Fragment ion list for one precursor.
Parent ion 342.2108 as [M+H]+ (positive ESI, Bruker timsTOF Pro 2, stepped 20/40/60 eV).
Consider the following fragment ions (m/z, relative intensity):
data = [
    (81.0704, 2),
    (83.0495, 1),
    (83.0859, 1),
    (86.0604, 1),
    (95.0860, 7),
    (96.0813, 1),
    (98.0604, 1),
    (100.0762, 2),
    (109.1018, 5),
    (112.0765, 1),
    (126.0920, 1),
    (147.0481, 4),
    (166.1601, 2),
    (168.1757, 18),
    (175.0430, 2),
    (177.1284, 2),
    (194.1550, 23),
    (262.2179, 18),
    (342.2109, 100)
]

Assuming [M+H]+, subtracting the adduct gives 342.2108 - 1.0073 = 341.2035 Da for the neutral.
Q: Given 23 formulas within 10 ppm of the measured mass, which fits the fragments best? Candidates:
C16H25F2N5O +2.4 ppm, 79%
C18H31NO3S +3.1 ppm, 100%
C18H28FNO4 +9.6 ppm, 93%
Highest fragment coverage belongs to C18H31NO3S, which deviates by +3.1 ppm and has RDBE 4.
Annotated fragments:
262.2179 C17H28NO+, loss of CH4O2S
194.1550 C12H20NO+, loss of C6H12O2S
168.1757 C11H22N+, loss of C7H10O3S
109.1018 C8H13+, loss of C10H19NO3S
95.0860 C7H11+, loss of C11H21NO3S
Likely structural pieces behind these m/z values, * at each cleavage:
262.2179 *CC1(CC(=O)N2CCCC3(CCCCCC3)C2)CC1
194.1550 *C(=O)N1CCCC2(CCCCCC2)C1
168.1757 *N1CCCC2(CCCCCC2)C1
95.0860 *C1(*)CCCCCC1
Confirmed: CS(=O)(=O)CC1(CC(=O)N2CCCC3(CCCCCC3)C2)CC1 (C18H31NO3S).
